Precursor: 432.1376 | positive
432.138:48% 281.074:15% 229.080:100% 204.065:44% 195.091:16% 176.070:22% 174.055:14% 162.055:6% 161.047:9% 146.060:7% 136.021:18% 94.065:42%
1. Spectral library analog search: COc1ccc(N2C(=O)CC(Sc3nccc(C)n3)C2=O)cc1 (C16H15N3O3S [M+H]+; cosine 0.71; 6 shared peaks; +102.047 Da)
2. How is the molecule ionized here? [M+H]+
3. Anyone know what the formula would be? C24H21N3O3S
4. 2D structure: COc1ccccc1NC(=O)CC1SC(=Nc2ccccc2)N(c2ccccc2)C1=O
5. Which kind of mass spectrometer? Orbitrap ID-X
6. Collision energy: NCE 20/30/60 merged
